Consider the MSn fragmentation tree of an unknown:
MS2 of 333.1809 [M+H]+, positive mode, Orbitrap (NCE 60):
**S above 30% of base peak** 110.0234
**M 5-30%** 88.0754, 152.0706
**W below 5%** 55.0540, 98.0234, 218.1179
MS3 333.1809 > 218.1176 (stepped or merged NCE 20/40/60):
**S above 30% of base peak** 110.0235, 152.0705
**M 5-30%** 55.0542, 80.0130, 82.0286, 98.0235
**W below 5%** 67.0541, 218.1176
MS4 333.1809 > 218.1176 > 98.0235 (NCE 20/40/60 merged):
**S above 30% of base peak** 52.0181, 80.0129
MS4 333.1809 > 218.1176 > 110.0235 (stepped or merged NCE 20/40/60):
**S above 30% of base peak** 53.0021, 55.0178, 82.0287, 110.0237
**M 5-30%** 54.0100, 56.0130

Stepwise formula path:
C18H25N2O4+ -(C5H9NO2)-> C13H16NO2+ -(C9H12)-> C4H4NO2+
What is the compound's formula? C18H24N2O4
Proposed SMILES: O1CCN(C(=O)C(CCC)N2C(=O)C3C4C=CC(C4)C3C2=O)CC1
